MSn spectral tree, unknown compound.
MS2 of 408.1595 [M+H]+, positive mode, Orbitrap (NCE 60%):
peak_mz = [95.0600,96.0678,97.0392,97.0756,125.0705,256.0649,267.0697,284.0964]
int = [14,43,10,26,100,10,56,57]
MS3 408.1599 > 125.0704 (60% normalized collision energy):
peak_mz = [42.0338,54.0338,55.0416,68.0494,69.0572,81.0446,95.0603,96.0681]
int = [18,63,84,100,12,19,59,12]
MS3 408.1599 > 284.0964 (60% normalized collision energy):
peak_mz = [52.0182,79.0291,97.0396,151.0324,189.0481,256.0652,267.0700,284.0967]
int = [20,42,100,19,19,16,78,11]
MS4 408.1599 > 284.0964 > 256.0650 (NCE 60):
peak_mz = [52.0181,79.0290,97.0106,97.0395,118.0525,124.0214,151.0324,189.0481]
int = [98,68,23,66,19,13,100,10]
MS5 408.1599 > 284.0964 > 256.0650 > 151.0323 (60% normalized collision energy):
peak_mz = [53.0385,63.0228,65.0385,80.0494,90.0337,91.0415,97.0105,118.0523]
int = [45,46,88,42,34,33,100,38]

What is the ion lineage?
C20H22N7OS+ -(C14H13N5S)-> C6H9N2O+
C20H22N7OS+ -(C6H8N2O)-> C14H14N5S+ -(C2H4)-> C12H10N5S+
{"formula": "C20H21N7OS", "smiles": "Cn1cc(C(CO)Nc2nc(-c3cnccn3)nc3sc4c(c23)CCCC4)cn1"}
